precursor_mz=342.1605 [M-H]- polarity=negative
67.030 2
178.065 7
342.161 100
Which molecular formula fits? C14H25N5O3S. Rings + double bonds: 5. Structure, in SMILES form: CN1CCN(S(=O)(=O)NC2CC(Cn3cccn3)CC2O)CC1. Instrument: Orbitrap ID-X. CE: 20% (normalized).
